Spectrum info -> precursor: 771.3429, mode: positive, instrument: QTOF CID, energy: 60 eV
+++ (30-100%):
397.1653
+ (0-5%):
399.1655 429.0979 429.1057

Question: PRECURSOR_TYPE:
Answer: [2M+Na]+
Question: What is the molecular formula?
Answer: C19H23FN4O3
